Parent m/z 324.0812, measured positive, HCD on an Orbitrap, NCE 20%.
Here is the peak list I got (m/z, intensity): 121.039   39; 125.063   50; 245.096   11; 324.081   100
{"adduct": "[M+H]+", "neutral_mass": "323.0740", "candidate_formulas": "C14H14FN3O3S (-0.2 ppm), C16H18ClNO2S (-2.3 ppm), C9H17F4N3OS2 (-3.1 ppm), C11H12F3N3O5 (+3.2 ppm); 36 CHNOPSFCl formulas within 5 ppm", "formula": "C14H14FN3O3S", "fragments": "245.096 C13H12FN3O+; 121.039 C6H5N2O+", "smiles": "O=S(C)(=O)N(CC(=O)Nc1cccnc1)c1cccc(F)c1"}
